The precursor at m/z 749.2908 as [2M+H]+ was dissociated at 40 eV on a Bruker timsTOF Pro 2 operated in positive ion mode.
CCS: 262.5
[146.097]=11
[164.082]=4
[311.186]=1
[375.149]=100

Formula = C18H22N4O3S
Fragments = 164.082 C8H10N3O+, 146.097 C10H12N+
Smiles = CN1CCCc2ccc(S(=O)(=O)N3CCc4c(ncn(C)c4=O)C3)cc21
Name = 3-methyl-7-[(1-methyl-1,2,3,4-tetrahydroquinolin-7-yl)sulfonyl]-3H,4H,5H,6H,7H,8H-pyrido[3,4-d]pyrimidin-4-one
